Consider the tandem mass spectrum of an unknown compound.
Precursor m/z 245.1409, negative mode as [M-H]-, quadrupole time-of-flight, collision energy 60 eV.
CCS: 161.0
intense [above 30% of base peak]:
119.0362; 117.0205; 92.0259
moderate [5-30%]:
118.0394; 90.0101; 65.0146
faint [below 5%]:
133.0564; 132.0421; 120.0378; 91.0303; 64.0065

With [M-H]- as the ion type, we get M = 245.1409 + 1.0073 = 246.1482.
Filtering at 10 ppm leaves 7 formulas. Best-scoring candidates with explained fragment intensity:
C13H18N4O +0.5 ppm, 96%
C10H19FN4O2 -4.2 ppm, 8%
C12H22O5 +5.9 ppm, 46%
C11H23N2O2P -6.2 ppm, 93%
C12H23ClN2O -7.0 ppm, 86%
Under C13H18N4O, m/z 118.0394 reads as C6H4N3-; under C11H23N2O2P it has no valid formula.
The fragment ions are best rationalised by C13H18N4O (delta +0.5 ppm, RDBE 7).
Here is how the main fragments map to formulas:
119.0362 C5H3N4-, loss of C8H14O
118.0394 C6H4N3-, loss of C7H13NO
117.0205 C5HN4-, loss of C8H16O
92.0259 C4H2N3-, loss of C9H15NO
90.0101 C4N3-, loss of C9H17NO
Assigned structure CC(C)C1OCCC1CNc1cnc(C#N)cn1; molecular formula C13H18N4O.
